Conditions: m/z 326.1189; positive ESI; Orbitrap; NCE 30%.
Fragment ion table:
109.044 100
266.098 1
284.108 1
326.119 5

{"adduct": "[M+H]+", "neutral_mass": "325.1114", "candidate_formulas": "C19H16FNO3 (+0.6 ppm), C13H22Cl2FN3O (-2.4 ppm), C13H17FN5O2P (+3.8 ppm); 28 CHNOPSFCl formulas within 5 ppm", "formula": "C19H16FNO3", "precursor_ion": "C19H17FNO3+", "fragments": "109.044 C7H6F+", "diagnostic_ions": "109.044 = fluorobenzyl", "rdbe": "12", "smiles": "COC(=O)c1cc(OCc2ccccc2F)c2cc(C)ccc2n1"}
